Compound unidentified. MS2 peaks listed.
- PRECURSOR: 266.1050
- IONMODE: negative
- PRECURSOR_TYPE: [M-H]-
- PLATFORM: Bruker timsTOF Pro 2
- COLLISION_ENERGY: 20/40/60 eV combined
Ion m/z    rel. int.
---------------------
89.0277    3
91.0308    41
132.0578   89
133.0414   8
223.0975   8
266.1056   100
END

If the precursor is [M-H]-, then M = 266.1050 + 1.0073 = 267.1123 Da.
There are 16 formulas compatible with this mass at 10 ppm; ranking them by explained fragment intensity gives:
C14H13N5O +1.0 ppm, 100%
C11H14FN5O2 -3.3 ppm, 100%
C12H18N3O2P -5.2 ppm, 95%
C13H18ClN3O -5.9 ppm, 95%
C8H15F2N5O3 -7.6 ppm, 95%
Tied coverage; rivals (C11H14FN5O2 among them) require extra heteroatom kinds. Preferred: C14H13N5O, +1.0 ppm, RDBE 11.
Proposed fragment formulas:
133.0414 C7H5N2O-, loss of C7H7N3
132.0578 C7H6N3-, loss of C7H6N2O
91.0308 C5H3N2-, loss of C9H9N3O
Observed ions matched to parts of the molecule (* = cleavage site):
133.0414 *C(=O)Nc1cc(C)ccn1
132.0578 *c1ccc2nnc(C)n2c1
91.0308 *Nc1cc(*)ccn1
With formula C14H13N5O, the structure that explains the spectrum is Cc1ccnc(NC(=O)c2ccc3nnc(C)n3c2)c1.
